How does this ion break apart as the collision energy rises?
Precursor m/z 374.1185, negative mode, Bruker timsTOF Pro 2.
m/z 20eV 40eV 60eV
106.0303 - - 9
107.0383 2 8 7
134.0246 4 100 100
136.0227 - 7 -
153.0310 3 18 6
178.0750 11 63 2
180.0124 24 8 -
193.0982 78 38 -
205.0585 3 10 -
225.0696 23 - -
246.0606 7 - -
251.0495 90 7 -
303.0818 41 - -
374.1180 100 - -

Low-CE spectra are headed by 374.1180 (C18H20N3O4S-); high-CE spectra are headed by 134.0246 (C7H4NO2-).
- Adduct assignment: [M-H]-
- Top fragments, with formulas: 251.0495 C11H11N2O3S-; 225.0696 C10H13N2O2S-; 193.0982 C10H13N2O2-; 180.0124 C8H6NO2S-; 178.0750 C9H10N2O2-; 153.0310 C6H5N2O3-; 134.0246 C7H4NO2-
- From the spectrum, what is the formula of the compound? C18H21N3O4S
- Write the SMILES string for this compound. COc1ccc(NC(=O)CN(C)C(=O)CNC(=O)c2ccc(C)s2)cc1
- What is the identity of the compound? N-{[(4-methoxyphenyl)carbamoyl]methyl}-N-methyl-2-[(5-methylthiophen-2-yl)formamido]acetamide
